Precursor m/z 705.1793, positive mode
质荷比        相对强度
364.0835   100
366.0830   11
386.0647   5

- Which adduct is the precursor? [2M+Na]+
- Neutral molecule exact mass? 341.0933
- Which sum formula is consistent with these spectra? C15H19NO6S
- Interpreted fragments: 364.0835 C15H19NNaO6S+
- Instrument: Bruker timsTOF Pro 2
- CE: 40 eV
- Collision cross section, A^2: 252.3
